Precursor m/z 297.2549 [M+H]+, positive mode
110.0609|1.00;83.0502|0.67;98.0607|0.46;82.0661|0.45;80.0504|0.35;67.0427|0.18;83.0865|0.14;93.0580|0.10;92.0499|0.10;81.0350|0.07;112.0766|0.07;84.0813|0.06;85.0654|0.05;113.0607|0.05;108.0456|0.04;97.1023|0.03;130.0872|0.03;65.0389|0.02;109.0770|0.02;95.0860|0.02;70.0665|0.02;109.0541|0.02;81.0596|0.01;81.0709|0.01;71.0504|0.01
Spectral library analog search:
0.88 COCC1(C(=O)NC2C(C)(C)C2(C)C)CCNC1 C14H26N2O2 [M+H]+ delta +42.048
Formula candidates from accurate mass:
C17H32N2O2 (+4.2 ppm), C12H30F2N6 (-8.0 ppm), C22H32 (-9.4 ppm), C10H29FN8O (+9.4 ppm)
Neutral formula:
C17H32N2O2
Assigned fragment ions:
110.0609 C6H8NO+, 98.0607 C5H8NO+, 83.0502 C5H7O+, 82.0661 C5H8N+, 80.0504 C5H6N+
Give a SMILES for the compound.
COCC1(C(=O)NC2CC(C)(C)CC(C)(C)C2)CCNC1
Instrument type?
Bruker timsTOF Pro 2
Collision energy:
60 eV
CCS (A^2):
184.3
